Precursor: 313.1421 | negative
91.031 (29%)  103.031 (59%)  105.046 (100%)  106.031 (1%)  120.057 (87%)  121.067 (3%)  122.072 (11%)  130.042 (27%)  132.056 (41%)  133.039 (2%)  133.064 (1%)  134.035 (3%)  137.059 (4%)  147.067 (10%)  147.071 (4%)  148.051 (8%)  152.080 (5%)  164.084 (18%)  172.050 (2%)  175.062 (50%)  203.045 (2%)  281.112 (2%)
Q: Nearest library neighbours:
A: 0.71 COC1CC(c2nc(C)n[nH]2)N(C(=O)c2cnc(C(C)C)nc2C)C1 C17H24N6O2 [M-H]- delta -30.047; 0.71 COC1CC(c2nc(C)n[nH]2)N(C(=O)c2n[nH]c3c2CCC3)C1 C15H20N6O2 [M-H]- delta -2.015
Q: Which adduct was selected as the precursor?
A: [M-H]-
Q: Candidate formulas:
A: C15H18N6O2 (+0.8 ppm), C10H19ClN10 (+3.5 ppm), C12H22N6O2S (-9.9 ppm); 37 CHNOPSFCl formulas within 10 ppm
Q: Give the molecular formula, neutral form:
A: C15H18N6O2
Q: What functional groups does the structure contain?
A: amide; methoxy; nitrile; pyrrolidine
Q: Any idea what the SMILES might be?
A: COC1CC(c2nc(C)n[nH]2)N(C(=O)c2cc(C#N)cn2C)C1
Q: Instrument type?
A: Bruker timsTOF Pro 2
Q: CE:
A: 40 eV
Q: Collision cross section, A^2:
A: 174.5
